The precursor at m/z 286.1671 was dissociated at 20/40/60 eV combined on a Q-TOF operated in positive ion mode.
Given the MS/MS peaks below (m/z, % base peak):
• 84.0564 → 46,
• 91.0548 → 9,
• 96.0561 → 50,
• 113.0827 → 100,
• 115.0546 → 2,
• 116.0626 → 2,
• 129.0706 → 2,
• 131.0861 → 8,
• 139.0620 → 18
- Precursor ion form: [M+H]+
- What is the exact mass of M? 285.1590
- Looking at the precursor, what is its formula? C15H20N5O+
- Ion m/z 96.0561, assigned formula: C4H6N3+
- To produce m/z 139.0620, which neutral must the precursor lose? C10H13N
- Determine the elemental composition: C15H19N5O
- In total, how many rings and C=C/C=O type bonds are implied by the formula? 9
- Which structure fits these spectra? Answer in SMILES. Cn1ncnc1CNC(=O)NC1CC(c2ccccc2)C1
